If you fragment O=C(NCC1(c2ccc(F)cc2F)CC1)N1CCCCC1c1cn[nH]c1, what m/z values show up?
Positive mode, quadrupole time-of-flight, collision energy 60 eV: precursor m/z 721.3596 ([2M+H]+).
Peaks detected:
# INTENSE
84.0812 [C5H10N+]
# MODERATE
178.0980 [C9H12N3O+],152.1199,167.0656 [C10H9F2+],184.0920 [C10H12F2N+]
# FAINT
293.1447,135.0928,133.0779,179.0927 [C8H11N4O+]
